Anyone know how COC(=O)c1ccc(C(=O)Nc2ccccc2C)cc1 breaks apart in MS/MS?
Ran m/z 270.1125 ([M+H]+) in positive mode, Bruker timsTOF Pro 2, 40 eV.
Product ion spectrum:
peaks <- data.frame(moz = c(75.0229, 77.0385, 91.0542, 103.0179, 119.0129, 120.0206, 135.0445, 163.0395),
  abundance = c(10, 12, 6, 50, 6, 15, 90, 100))
